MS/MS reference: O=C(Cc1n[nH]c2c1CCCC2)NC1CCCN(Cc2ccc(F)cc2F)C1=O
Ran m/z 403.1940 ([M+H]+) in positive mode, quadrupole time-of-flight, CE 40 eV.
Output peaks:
127.037;34
135.093;36
163.088;100
196.094;34
221.109;3
223.105;7
224.093;3
225.097;4
241.116;40
385.184;3
Collision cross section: 194.1
